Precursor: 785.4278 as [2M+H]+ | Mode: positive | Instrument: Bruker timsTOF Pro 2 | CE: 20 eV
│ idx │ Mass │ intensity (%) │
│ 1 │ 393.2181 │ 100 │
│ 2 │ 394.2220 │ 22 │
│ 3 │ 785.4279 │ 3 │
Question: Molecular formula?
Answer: C24H28N2O3
